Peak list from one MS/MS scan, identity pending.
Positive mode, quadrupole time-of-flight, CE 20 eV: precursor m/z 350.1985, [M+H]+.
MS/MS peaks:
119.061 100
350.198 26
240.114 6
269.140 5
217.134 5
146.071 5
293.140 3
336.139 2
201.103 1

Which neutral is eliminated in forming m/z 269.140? C5H7N. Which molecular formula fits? C20H23N5O. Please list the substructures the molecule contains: lactam; secondary amine; nitrile; pyridine. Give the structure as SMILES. C1C(=O)N(C2CC2)C(c2cccnc2)C1CNCc1cc(C#N)n(C)c1.
